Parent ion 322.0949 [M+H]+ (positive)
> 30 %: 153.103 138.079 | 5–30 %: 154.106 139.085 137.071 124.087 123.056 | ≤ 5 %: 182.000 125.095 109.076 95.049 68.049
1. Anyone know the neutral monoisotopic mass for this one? 321.0871
2. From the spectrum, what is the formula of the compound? C11H14F3N5OS
3. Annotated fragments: 182.000 C4H3F3N3S+, 153.103 C8H13N2O+, 137.071 C7H9N2O+, 124.087 C6H10N3+, 123.056 C6H7N2O+
4. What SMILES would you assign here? CCc1nn(C)c(OC)c1CNc1nnc(C(F)(F)F)s1
5. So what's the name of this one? N-[(3-ethyl-5-methoxy-1-methyl-1H-pyrazol-4-yl)methyl]-5-(trifluoromethyl)-1,3,4-thiadiazol-2-amine
6. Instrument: Bruker timsTOF Pro 2
7. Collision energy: 40 eV
8. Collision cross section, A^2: 169.0
